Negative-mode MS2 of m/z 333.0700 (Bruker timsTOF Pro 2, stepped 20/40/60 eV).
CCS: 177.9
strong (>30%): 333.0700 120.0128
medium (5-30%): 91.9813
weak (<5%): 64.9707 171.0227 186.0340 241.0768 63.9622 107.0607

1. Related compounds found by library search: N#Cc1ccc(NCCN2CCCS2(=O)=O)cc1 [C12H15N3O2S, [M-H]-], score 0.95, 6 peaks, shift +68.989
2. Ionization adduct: [M-H]-
3. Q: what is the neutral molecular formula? C11H18N4O4S2
4. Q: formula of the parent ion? C11H17N4O4S2-
5. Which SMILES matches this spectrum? O=S(=O)(NCCN1CCCS1(=O)=O)c1cnc2n1CCC2
